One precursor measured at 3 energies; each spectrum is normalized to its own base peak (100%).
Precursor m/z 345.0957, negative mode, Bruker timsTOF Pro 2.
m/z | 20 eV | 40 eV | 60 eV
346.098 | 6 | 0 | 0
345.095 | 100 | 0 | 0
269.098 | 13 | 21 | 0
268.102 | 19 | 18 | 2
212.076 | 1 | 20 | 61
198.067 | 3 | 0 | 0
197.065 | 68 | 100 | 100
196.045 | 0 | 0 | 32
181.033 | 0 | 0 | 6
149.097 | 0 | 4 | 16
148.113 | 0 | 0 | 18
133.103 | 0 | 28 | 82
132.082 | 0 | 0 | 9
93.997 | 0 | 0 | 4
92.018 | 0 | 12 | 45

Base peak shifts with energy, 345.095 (C14H21N2O4S2-) first, then 197.065 (C10H13O2S-) at the top of the ramp.
Question: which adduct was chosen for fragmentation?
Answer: [M-H]-
Question: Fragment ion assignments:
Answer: 212.076 C10H14NO2S-, 197.065 C10H13O2S-, 196.045 C9H10NO2S-, 133.103 C10H13-, 92.018 C2H6NOS-
Question: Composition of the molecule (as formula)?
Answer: C14H22N2O4S2
Question: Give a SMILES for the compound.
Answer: CC(C)(C)c1ccc(S(=O)(=O)NCC(=O)N=S(C)(C)=O)cc1
